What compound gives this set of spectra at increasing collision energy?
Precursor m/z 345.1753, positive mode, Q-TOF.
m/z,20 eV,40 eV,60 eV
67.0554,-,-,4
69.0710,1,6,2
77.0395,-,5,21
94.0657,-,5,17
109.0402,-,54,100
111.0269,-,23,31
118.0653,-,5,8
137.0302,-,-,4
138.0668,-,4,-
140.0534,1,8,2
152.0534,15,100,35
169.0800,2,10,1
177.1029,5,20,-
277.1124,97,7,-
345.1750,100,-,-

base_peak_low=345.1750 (C18H25N4OS+); base_peak_high=109.0402 (C5H5N2O+)
ADDUCT	[M+H]+
FORMULA	C18H24N4OS
SMILES	Cc1nc(C2CCCN2C(=O)c2cc(C)n(C(C)C3CC3)n2)cs1
